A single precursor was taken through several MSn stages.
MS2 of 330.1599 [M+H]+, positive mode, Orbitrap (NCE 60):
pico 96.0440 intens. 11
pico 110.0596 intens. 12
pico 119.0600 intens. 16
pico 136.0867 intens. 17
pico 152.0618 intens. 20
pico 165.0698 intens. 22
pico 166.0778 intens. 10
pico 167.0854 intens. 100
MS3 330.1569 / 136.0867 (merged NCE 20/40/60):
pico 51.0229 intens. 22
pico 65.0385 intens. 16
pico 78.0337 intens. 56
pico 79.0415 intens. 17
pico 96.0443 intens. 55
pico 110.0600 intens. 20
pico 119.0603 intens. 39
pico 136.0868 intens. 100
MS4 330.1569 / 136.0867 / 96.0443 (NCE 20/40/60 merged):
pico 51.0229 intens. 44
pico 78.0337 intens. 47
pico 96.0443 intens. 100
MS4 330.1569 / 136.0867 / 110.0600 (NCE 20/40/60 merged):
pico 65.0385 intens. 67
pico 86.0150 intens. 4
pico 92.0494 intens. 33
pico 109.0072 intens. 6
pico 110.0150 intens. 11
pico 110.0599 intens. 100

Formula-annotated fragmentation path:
C21H20N3O+, minus C14H10O gives C7H10N3+
Composition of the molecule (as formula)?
C21H19N3O
Compound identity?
2,2-diphenyl-N'-[1-(2-pyridinyl)ethylidene]acetohydrazide
Proposed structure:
CC(=NNC(=O)C(c1ccccc1)c1ccccc1)c1ccccn1
